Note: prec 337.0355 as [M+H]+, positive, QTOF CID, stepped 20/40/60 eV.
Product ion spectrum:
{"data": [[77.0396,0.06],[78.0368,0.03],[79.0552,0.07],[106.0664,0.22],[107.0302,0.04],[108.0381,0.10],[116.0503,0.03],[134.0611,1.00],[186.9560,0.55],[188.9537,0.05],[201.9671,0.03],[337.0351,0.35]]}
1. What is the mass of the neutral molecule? 336.0274
2. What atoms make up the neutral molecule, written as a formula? C15H14BrFN2O
3. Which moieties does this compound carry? amide; secondary amine; benzene ring; aryl fluoride; aryl bromide
4. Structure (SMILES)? NC(=O)c1cccc(CNCc2c(F)cccc2Br)c1
